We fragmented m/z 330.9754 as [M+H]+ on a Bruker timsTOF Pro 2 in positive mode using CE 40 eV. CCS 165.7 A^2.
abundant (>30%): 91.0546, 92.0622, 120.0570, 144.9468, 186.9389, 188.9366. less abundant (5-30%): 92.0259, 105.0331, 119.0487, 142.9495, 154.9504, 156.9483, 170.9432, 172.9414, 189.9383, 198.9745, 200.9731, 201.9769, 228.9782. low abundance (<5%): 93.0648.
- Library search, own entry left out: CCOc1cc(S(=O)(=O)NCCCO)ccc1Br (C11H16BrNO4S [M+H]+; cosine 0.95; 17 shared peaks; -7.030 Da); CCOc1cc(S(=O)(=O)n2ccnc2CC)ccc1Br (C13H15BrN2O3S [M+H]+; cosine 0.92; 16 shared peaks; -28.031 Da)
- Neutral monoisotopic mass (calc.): 329.9674
- Chemical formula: C11H11BrN2O3S
- What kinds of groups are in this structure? benzene ring, imidazole, aryl bromide
- SMILES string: CCOc1cc(S(=O)(=O)n2ccnc2)ccc1Br
